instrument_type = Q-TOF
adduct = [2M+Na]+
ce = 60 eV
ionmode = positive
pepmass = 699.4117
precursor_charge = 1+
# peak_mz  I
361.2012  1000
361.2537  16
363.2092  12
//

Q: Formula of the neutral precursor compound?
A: C20H26N4O
